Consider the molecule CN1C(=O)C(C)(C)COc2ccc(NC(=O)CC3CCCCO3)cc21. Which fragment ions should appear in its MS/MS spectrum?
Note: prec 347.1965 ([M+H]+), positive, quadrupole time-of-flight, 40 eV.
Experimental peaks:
≤ 5 %: 123.093 [C7H11N2+]	135.056 [C7H7N2O+]	203.118 [C12H15N2O+]
5–30 %: 85.066 [C5H9O+]	165.067 [C8H9N2O2+]	221.130 [C12H17N2O2+]
> 30 %: 136.064 [C7H8N2O+]	151.088 [C8H11N2O+]
